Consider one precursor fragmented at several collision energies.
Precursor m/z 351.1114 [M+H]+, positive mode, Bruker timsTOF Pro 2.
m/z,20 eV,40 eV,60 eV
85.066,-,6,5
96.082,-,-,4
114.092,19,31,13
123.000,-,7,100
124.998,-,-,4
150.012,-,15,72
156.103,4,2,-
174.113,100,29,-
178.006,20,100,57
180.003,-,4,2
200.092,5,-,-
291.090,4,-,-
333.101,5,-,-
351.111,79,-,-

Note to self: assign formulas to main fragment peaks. 178.006 C9H5ClNO+; 174.113 C8H16NO3+; 150.012 C8H5ClN+; 114.092 C6H12NO+
Elemental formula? C17H19ClN2O4
Can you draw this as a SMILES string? O=C(O)CCN(CC1CCCO1)C(=O)c1cc2ccc(Cl)cc2[nH]1
